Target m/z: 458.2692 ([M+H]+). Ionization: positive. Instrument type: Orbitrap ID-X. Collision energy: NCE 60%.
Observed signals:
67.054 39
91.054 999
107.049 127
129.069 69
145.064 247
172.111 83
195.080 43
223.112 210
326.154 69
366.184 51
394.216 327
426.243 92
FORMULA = C30H35NO3
NAME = (5R,6S)-5-(4-(4-(Dimethoxymethyl)piperidin-1-yl)phenyl)-6-phenyl-5,6,7,8-tetrahydronaphthalen-2-ol
SMILES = c1ccccc1C1CCc2cc(O)ccc2C1c1ccc(N2CCC(C(OC)OC)CC2)cc1
